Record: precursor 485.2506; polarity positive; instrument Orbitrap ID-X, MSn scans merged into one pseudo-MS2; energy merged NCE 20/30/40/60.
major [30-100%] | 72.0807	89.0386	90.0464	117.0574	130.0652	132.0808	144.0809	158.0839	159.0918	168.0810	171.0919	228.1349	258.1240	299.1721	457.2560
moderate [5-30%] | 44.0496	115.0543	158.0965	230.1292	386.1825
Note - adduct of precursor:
[M+H]+
Formula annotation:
C24H32N6O5
Precursor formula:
C24H33N6O5+
Class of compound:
Amino acids, peptides, and analogues
Predicted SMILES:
CC1NC(=O)CNC(=O)C(C(C)C)NC(=O)C(C)NC(=O)C(Cc2c[nH]c3ccccc23)NC1=O
